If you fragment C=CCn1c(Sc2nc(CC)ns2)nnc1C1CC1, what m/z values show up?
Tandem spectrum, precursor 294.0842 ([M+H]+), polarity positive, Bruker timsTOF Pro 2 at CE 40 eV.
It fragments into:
ProductMz	rel_int	Annotation
113.0172	100	C4H5N2S+
73.0111	37
166.0435	36	C7H8N3S+
86.0070	21
180.0595	16	C8H10N3S+
102.9675	16
207.0703	14
152.0283	14	C6H6N3S+
81.0454	10
69.0454	9
148.0873	9	C8H10N3+
85.0114	8
141.0356	5	C5H7N3S+
168.0589	5	C7H10N3S+
68.0500	4
70.9957	4
Collision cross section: 166.5
